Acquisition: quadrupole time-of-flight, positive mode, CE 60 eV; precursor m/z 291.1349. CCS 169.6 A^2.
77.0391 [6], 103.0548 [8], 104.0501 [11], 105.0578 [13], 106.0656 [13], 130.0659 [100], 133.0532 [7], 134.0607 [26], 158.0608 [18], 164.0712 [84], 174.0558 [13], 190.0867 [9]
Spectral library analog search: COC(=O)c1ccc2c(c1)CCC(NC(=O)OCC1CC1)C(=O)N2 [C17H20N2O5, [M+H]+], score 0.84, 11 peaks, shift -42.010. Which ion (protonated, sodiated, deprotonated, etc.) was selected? [M+H]+. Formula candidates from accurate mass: C15H18N2O4 (+3.3 ppm), C9H20F2N2O6 (-4.5 ppm), C8H15FN8O3 (+8.6 ppm), C10H16F2N6O2 (-9.2 ppm); 30 CHNOPSFCl formulas within 10 ppm. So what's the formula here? C15H18N2O4. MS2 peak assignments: 164.0712 C9H10NO2+, 134.0607 C8H8NO+, 130.0659 C9H8N+. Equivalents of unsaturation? 8. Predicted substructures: ester, amide, lactam, methoxy, benzene ring. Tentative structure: c1cc2c(cc1C(=O)OC)CCC(NC(=O)CC)C(=O)N2.
